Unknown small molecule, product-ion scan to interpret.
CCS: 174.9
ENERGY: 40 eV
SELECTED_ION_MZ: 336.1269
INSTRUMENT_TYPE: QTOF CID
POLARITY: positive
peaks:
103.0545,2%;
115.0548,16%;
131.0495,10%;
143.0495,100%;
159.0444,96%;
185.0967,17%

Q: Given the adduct [M+H]+, what is the neutral mass? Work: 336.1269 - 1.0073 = 335.1196 Da.
Elemental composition C17H21NO4S (+1.5 ppm, RDBE 8), picked from 59 formulas within 10 ppm.
Major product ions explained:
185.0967 C13H13O+, loss of C4H9NO3S
143.0495 C10H7O+, loss of C7H15NO3S
115.0548 C9H7+, loss of C8H15NO4S
Substructure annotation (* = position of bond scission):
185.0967 *c1ccc(OCCC)c2ccccc12
143.0495 *Oc1ccc(*)c2ccccc12
This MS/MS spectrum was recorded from CCCOc1ccc(S(=O)(=O)N2CCOCC2)c2ccccc12, which has the formula C17H21NO4S.
